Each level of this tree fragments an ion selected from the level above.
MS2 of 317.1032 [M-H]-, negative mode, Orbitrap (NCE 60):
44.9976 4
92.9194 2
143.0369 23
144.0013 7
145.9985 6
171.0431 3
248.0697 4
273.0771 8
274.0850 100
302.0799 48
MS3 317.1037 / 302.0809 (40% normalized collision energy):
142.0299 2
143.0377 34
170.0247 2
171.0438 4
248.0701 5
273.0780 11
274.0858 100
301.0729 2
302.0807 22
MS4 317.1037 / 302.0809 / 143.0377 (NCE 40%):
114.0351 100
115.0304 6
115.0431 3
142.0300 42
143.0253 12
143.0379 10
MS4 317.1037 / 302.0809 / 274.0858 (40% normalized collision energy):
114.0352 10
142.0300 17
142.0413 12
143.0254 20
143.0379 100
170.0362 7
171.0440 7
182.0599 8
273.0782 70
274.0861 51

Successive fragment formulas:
C18H13N4O2-, minus CH3 gives C17H10N4O2-, minus CO gives C16H10N4O-
FORMULA: C18H14N4O2
SMILES: COc1cccc(-c2cc(=O)n3[nH]c(-c4ccccc4)nc3n2)c1
